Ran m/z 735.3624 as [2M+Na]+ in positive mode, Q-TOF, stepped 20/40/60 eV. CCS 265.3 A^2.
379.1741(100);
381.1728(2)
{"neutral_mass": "356.1848", "formula": "C19H24N4O3"}
